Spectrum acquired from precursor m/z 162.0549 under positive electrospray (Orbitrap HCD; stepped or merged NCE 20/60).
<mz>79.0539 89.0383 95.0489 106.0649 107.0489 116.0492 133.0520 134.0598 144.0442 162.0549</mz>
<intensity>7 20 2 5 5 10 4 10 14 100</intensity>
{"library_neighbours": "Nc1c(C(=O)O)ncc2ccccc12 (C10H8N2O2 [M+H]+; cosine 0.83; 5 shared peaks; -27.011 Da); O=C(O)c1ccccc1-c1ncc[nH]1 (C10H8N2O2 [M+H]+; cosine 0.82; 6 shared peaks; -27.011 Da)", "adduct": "[M+H]+", "candidate_formulas": "C9H7NO2 (-0.3 ppm), C4H8ClN5 (+5.0 ppm)", "formula": "C9H7NO2", "fragments": "144.0442 C9H6NO+; 134.0598 C8H8NO+; 133.0520 C8H7NO+; 116.0492 C8H6N+", "neutral_losses": "H2O (water) to 144.0442, CO (carbon monoxide) to 134.0598", "smiles": "Oc1cnc2c(O)cccc2c1", "name": "Jineol"}
